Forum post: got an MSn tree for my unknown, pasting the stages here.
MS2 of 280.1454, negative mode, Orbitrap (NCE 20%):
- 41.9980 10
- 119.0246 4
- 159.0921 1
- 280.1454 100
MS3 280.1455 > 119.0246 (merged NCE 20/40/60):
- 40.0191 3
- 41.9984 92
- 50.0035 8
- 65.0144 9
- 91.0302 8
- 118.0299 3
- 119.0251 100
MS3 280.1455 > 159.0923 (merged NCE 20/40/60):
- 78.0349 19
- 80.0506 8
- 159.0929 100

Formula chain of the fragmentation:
C17H18N3O- -(C11H15N)-> C6H3N2O-
C17H18N3O- -(C7H7NO)-> C10H11N2-
1. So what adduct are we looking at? [M-H]-
2. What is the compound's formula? C17H19N3O
3. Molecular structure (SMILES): N1(C(=O)Nc2ccncc2)CCCCC1c1ccccc1
